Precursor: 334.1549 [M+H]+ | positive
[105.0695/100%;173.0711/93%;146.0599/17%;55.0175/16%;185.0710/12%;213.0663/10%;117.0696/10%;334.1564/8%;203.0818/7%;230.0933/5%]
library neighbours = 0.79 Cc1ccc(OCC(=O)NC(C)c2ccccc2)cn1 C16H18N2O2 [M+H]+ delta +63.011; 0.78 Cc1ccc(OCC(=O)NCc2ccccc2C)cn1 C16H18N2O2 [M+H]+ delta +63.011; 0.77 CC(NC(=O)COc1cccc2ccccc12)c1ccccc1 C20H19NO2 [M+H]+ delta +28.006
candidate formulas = C20H19N3O2 (-0.3 ppm), C11H21FN7O2P (-0.6 ppm), C15H20ClN7 (+2.3 ppm), C11H25ClFN3O5 (+2.8 ppm); 23 CHNOPSFCl formulas within 5 ppm
formula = C20H19N3O2
smiles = CC(NC(=O)Cn1cnc(-c2ccccc2)cc1=O)c1ccccc1
instrument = Orbitrap ID-X
collision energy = 45% (normalized)
